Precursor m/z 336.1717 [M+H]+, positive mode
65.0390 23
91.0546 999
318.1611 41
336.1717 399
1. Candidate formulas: C13H21N9S (+1.1 ppm), C20H21N3O2 (+3.1 ppm), C10H19F2N9O2 (+4.3 ppm), C17H22F5N (-8.4 ppm), C14H26ClN3O4 (+9.7 ppm); 35 CHNOPSFCl formulas within 10 ppm
2. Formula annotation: C20H21N3O2
3. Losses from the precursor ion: H2O (water) to 318.1611
4. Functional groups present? amide, nitrile, benzene ring, pyridine
5. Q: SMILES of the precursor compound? c1ccccc1Cn1cccc(NC(=O)C2(C#N)CCCCC2)c1=O
6. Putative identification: N-(1-benzyl-2-oxo-1,2-dihydropyridin-3-yl)-1-cyanocyclohexane-1-carboxamide
7. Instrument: Bruker timsTOF Pro 2
8. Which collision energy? 20/40/60 eV combined
9. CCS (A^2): 186.2
